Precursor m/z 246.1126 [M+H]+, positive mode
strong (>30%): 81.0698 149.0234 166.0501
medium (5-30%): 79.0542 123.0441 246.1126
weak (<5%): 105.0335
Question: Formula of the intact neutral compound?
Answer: C14H15NO3
Question: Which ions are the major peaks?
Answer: 166.0501 C8H8NO3+; 149.0234 C8H5O3+; 123.0441 C7H7O2+; 81.0698 C6H9+; 79.0542 C6H7+
Question: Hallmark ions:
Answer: 105.0335 = benzoyl
Question: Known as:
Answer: 3-[(cyclohex-3-en-1-yl)carbamoyl]benzoic acid
Question: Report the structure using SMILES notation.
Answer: C1CC=CCC1NC(=O)c1cccc(C(=O)O)c1
Question: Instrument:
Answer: Orbitrap ID-X
Question: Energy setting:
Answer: NCE 30%
